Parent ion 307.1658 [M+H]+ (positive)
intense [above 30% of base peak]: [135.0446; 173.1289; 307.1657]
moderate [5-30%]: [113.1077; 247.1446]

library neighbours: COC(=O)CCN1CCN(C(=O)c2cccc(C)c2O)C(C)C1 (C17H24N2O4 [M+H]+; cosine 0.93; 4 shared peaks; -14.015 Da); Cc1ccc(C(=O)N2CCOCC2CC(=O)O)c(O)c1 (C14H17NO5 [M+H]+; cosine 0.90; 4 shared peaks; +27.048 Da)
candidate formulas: C16H22N2O4 (+1.8 ppm), C14H27FN2S2 (-4.7 ppm), C13H26N2O4S (-9.2 ppm), C14H21F3N2O2 (+9.8 ppm); 25 CHNOPSFCl formulas within 10 ppm
formula: C16H22N2O4
precursor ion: C16H23N2O4+
fragments: 247.1446 C14H19N2O2+; 173.1289 C8H17N2O2+; 135.0446 C8H7O2+
smiles: Cc1ccc(C(=O)N2CCN(C(C)CC(=O)O)CC2)c(O)c1
instrument: Bruker timsTOF Pro 2
collision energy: 20 eV
ccs: 175.7
